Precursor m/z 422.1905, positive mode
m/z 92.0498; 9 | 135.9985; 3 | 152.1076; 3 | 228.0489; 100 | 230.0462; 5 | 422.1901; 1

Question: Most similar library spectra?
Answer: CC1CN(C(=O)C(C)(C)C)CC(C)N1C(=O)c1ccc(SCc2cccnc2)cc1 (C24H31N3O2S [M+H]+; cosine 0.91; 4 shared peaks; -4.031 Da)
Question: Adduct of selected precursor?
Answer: [M+H]+
Question: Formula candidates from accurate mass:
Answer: C24H27N3O2S (+2.0 ppm), C22H32NO3PS (-2.0 ppm), C29H27NS (-7.6 ppm), C14H22F3N9O3 (+8.2 ppm); 138 CHNOPSFCl formulas within 10 ppm
Question: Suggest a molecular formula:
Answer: C24H27N3O2S
Question: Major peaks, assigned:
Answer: 228.0489 C13H10NOS+, 152.1076 C9H14NO+, 92.0498 C6H6N+
Question: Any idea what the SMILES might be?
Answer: O=C(c1ccc(SCc2cccnc2)cc1)N1CCC2C(CCC(=O)N2C2CC2)C1
Question: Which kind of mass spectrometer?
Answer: Bruker timsTOF Pro 2
Question: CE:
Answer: 40 eV
Question: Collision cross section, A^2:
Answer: 191.7
